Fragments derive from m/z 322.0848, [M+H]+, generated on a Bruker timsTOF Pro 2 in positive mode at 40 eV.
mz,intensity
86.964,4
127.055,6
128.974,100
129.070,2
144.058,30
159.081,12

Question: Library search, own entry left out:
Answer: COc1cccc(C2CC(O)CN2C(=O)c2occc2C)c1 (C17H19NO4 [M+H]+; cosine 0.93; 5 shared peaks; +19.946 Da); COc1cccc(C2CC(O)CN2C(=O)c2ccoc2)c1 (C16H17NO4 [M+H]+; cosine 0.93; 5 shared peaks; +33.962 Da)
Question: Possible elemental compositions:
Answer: C15H8FN7O (+0.3 ppm), C16H16ClNO4 (+2.3 ppm), C8H20ClN3O6S (+4.3 ppm), C10H11N9O2S (+5.9 ppm), C11H16FN3O5S (-6.1 ppm); 71 CHNOPSFCl formulas within 10 ppm
Question: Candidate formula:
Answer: C16H16ClNO4
Question: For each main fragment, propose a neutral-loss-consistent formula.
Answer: 159.081 C11H11O+; 128.974 C5H2ClO2+; 127.055 C10H7+
Question: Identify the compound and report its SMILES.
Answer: COc1cccc(C2CC(O)CN2C(=O)c2ccoc2Cl)c1
